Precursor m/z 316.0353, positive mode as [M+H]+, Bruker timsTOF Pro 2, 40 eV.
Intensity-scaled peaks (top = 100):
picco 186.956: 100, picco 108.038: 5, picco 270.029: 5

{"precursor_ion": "C13H16BrFNO2+", "formula": "C13H15BrFNO2", "smiles": "O=C(O)C1CCCN(Cc2cc(Br)ccc2F)C1"}
